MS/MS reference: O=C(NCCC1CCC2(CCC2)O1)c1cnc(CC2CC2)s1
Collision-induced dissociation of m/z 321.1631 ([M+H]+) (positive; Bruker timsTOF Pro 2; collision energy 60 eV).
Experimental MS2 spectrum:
S (> 30 %): 98.007 [C4H4NS+] / 99.014 [C4H5NS+] / 138.038 [C7H8NS+]
M (5–30 %): 77.039 [C6H5+] / 79.055 [C6H7+] / 83.991 [C3H2NS+] / 91.055 [C7H7+] / 94.066 [C6H8N+] / 112.022 [C5H6NS+] / 124.022 [C6H6NS+] / 125.028 [C6H7NS+] / 126.001 [C5H4NOS+] / 140.053 [C7H10NS+] / 153.012 [C6H5N2OS+] / 166.033 [C8H8NOS+]
W (≤ 5 %): 67.055 [C5H7+] / 93.070 [C7H9+] / 96.999 [C4H3NS+] / 124.994 [C5H3NOS+] / 195.060 [C9H11N2OS+]
CCS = 183.2
